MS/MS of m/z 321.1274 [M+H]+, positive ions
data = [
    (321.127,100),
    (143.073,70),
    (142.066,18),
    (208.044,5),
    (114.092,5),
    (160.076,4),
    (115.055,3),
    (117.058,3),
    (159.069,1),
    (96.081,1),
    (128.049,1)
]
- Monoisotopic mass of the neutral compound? 320.1195
- Empirical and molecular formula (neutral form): C16H20N2O3S
- Which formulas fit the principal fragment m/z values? 208.044 C10H10NO2S+; 143.073 C10H9N+; 142.066 C10H8N+
- Name: [(3S,4S)-4-methyl-1-[(8-methylquinolin-5-yl)sulfonyl]pyrrolidin-3-yl]methanol
- SMILES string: Cc1ccc(S(=O)(=O)N2CC(C)C(CO)C2)c2cccnc12
- Which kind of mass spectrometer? Bruker timsTOF Pro 2
- Which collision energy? stepped 20/40/60 eV
- Collision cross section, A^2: 175.2
